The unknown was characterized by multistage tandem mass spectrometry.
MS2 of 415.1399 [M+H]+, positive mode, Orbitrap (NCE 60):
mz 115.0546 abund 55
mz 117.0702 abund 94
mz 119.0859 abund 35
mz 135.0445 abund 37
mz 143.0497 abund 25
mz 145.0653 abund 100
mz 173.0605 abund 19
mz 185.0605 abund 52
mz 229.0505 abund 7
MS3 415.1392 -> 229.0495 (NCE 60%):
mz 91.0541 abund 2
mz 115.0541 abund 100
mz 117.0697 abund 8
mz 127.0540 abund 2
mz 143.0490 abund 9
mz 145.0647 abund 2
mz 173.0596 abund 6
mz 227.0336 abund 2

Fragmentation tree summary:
C22H23O8+ -(C9H14O4)-> C13H9O4+
Empirical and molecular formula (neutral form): C22H22O8
Class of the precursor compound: Lignan lactones / Podophyllotoxins
Classification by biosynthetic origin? Shikimates and Phenylpropanoids > Lignans
Which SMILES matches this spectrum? COc1cc(C2c3cc4c(cc3C(O)C3COC(=O)C23)OCO4)cc(OC)c1OC
What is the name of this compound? podophyllotoxin
